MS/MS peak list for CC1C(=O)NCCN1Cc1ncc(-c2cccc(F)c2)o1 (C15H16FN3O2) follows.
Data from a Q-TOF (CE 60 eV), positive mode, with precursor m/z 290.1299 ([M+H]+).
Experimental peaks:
big peaks, > 30 %: 95.029 [C6H4F+] / 101.039 / 121.045 / 123.024
mid-size peaks, 5–30 %: 70.065 [C4H8N+] / 75.023 [C6H3+] / 99.092 [C5H11N2+] / 109.045 [C7H6F+]
Collision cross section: 171.9
